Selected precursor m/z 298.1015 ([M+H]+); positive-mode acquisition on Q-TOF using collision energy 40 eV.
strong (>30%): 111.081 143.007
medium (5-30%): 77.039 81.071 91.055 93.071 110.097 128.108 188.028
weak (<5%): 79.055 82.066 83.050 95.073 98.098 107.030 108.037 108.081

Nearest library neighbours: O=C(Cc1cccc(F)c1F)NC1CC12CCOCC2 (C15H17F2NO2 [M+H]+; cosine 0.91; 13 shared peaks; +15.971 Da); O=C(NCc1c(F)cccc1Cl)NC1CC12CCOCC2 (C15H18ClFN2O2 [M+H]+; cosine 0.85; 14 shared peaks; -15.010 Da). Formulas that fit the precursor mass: C11H18F2NO4P (+0.2 ppm), C12H18ClF2NO3 (-0.4 ppm), C13H16FN3O2S (-1.7 ppm), C15H17ClFNO2 (+3.5 ppm), C9H12FN9S (+7.3 ppm); 36 CHNOPSFCl formulas within 10 ppm. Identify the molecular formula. C15H17ClFNO2. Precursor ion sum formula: C15H18ClFNO2+. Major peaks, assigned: 188.028 C8H8ClFNO+, 143.007 C7H5ClF+, 128.108 C7H14NO+, 111.081 C7H11O+, 110.097 C7H12N+, 82.066 C5H8N+, 81.071 C6H9+. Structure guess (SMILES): O=C(Cc1cccc(Cl)c1F)NC1CC12CCOCC2.
